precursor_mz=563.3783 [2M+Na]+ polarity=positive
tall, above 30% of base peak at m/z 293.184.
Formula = C14H26N2O3
Fragments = 293.184 C14H26N2NaO3+
Instrument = Bruker timsTOF Pro 2
Collision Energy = 20/40/60 eV combined
Ccs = 238.1
